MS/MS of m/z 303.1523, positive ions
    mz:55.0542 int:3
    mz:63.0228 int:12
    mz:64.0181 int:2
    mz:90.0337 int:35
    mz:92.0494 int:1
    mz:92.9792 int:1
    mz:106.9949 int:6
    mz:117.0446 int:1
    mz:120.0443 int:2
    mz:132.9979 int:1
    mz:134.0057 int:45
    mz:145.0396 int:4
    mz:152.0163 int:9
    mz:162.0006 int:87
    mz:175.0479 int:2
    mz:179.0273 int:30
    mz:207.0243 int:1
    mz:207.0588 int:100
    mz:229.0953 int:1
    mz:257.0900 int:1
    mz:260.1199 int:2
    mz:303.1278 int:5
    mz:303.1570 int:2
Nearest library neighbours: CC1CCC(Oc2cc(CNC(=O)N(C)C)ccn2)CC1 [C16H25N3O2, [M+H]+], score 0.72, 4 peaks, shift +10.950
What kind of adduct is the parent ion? [M+H]+
Computed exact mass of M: 302.1453
Which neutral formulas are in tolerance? C7H20F2N8OS (+0.5 ppm), C17H22N2OS (-0.9 ppm), C15H24FO3P (+1.0 ppm), C11H21F3N2O4 (-1.1 ppm), C12H22F4N2S (+3.4 ppm); 16 CHNOPSFCl formulas within 5 ppm
Formula: C17H22N2OS
Identify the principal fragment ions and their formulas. 207.0588 C10H11N2OS+, 179.0273 C8H7N2OS+, 162.0006 C8H4NOS+, 145.0396 C8H5N2O+
Functional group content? thioether, benzene ring, pyrimidine
Resolved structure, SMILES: CCSc1nc2ccccc2c(=O)n1C1CCC(C)CC1
Instrument: Orbitrap ID-X, MSn scans merged into one pseudo-MS2
Energy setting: stepped or merged NCE 20/30/40/60
